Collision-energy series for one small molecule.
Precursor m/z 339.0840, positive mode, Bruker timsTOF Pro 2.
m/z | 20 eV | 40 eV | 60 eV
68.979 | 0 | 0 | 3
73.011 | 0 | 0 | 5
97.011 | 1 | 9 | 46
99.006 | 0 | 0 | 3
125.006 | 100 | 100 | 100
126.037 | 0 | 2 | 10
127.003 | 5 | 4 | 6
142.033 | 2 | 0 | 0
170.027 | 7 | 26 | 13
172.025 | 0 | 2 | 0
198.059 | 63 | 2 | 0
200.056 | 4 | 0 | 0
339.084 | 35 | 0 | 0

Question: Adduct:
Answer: [M+H]+
Question: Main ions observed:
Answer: 198.059 C9H12NO2S+; 170.027 C7H8NO2S+; 125.006 C6H5OS+; 97.011 C5H5S+
Question: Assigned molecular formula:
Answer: C15H18N2O3S2
Question: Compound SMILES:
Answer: c1(C(=O)NC(C)c2nc(C)c(C(=O)OCC)s2)cscc1C
